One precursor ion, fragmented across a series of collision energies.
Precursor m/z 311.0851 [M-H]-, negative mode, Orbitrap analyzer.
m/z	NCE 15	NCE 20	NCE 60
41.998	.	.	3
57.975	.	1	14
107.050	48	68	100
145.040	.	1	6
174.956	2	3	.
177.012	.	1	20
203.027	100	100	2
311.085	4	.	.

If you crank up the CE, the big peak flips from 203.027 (C10H7N2OS-) to 107.050 (C7H7O-).
1. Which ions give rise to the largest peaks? 203.027 C10H7N2OS-; 177.012 C8H5N2OS-; 107.050 C7H7O-
2. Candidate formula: C17H16N2O2S
3. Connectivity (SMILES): c1cc(C)cc(OCCSc2nc(=O)c3ccccc3[nH]2)c1
